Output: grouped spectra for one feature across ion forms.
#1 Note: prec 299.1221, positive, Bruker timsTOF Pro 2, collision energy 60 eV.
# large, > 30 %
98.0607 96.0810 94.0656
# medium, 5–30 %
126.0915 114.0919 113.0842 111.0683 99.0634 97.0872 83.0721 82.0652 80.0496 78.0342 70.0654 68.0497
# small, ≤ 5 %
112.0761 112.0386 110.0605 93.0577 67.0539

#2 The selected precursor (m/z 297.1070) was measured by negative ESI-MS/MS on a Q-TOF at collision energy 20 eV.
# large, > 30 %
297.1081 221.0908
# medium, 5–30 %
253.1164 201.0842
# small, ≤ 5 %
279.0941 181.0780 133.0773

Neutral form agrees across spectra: 298.1148 from 299.1221 as [M+H]+; 298.1143 from 297.1070 as [M-H]-.
Q: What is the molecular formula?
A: C11H17F3N2O4
Q: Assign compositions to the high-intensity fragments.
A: from the [M-H]- precursor, 253.1164 C10H16F3N2O2-; 221.0908 C9H12F3N2O-; 201.0842 C9H11F2N2O-
Q: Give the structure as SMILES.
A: COCC1(C(=O)O)CCCN1CC(=O)NCC(F)(F)F
